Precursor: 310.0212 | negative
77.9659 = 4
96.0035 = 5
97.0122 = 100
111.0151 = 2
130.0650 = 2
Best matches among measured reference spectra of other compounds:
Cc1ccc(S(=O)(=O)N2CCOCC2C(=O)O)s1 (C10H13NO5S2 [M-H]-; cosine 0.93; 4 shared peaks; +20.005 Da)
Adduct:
[M-H]-
Elemental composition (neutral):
C13H13NO4S2
Write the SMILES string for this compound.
Cc1ccc(S(=O)(=O)Nc2c(C)cccc2C(=O)O)s1
MS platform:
Bruker timsTOF Pro 2
Collision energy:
60 eV
Collision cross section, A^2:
161.4
